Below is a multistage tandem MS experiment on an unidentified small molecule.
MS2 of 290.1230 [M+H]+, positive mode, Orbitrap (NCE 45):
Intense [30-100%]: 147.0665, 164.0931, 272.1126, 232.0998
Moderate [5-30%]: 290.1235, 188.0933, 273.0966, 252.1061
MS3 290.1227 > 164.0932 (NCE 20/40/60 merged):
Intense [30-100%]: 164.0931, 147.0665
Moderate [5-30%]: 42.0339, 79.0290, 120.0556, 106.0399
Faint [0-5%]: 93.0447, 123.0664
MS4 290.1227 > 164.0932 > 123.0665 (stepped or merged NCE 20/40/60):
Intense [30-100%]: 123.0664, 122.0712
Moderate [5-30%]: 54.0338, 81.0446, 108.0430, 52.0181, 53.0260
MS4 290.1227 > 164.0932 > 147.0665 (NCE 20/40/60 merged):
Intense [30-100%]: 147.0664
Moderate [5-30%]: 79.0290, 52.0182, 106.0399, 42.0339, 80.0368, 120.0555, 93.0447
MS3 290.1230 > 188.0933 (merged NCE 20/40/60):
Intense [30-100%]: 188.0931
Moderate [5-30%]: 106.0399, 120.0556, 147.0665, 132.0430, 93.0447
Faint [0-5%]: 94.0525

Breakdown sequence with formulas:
C11H15F3N5O+ -(C4H5F3O)-> C7H10N5+ -(C2H3N)-> C5H7N4+
C11H15F3N5O+ -(C4H5F3O)-> C7H10N5+ -(H3N)-> C7H7N4+
C11H15F3N5O+ -(C2H5F3O)-> C9H10N5+
1. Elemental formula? C11H14F3N5O
2. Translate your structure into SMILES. Cc1nc(NC(CO)CC(F)(F)F)c2cnn(C)c2n1
